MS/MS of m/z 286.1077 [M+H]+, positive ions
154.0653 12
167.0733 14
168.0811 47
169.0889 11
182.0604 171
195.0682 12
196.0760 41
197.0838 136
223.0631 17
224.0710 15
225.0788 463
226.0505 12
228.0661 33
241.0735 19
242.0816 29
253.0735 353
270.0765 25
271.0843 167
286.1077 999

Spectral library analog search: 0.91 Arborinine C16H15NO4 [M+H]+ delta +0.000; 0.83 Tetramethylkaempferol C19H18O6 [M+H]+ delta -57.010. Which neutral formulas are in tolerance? C7H17FN5O4P (+0.7 ppm), C16H15NO4 (+1.1 ppm), C14H17F2NOS (+1.9 ppm), C13H16FNO5 (-2.9 ppm), C10H16N5O3P (+4.7 ppm); 14 CHNOPSFCl formulas within 5 ppm. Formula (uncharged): C16H15NO4. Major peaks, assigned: 271.0843 C15H13NO4+, 253.0735 C15H11NO3+, 225.0788 C14H11NO2+. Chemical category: Organoheterocyclic compounds > Quinolines and derivatives > Benzoquinolines. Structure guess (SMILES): COc1cc2c(c(OC)c1O)c(=O)c1ccccc1n2C. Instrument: Orbitrap ID-X. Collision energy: NCE 20/45/60 merged.
